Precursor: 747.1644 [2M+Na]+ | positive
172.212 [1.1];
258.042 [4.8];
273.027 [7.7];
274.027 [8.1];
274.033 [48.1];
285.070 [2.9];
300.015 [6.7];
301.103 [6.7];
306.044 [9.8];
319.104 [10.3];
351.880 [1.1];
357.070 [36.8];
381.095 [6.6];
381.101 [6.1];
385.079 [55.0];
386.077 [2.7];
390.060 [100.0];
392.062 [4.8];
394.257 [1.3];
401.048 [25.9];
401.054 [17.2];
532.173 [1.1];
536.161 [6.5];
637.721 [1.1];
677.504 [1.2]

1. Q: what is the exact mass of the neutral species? 362.0871
2. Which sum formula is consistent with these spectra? C16H18N4O2S2
3. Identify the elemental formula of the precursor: C32H36N8NaO4S4+
4. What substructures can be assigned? amide; thiophene
5. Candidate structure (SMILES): C=CCNC(=O)c1c(NC(=O)c2snnc2C)sc2c1CCCC2
6. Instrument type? Bruker timsTOF Pro 2
7. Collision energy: 40 eV
8. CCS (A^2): 290.8
